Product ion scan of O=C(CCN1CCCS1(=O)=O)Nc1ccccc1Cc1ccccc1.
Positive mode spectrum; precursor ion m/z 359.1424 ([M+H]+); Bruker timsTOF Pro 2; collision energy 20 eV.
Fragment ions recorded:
106.0655 = 5
134.0273 = 100
176.0379 = 5
184.1124 = 61
238.1232 = 8
359.1429 = 32
